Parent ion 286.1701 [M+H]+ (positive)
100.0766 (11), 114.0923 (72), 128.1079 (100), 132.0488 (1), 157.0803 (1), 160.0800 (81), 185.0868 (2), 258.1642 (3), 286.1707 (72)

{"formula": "C12H23N5OS", "fragments": "160.0800 C7H14NOS+, 128.1079 C7H14NO+, 114.0923 C6H12NO+, 100.0766 C5H10NO+", "groups": "tertiary amine, thioether, morpholine", "smiles": "n1nnn(CC(C)C)c1SCCN1CCOC(C)C1", "name": "2-methyl-4-(2-{[1-(2-methylpropyl)-1H-1,2,3,4-tetrazol-5-yl]sulfanyl}ethyl)morpholine", "instrument": "Bruker timsTOF Pro 2", "collision_energy": "20 eV", "ccs": "165.4"}
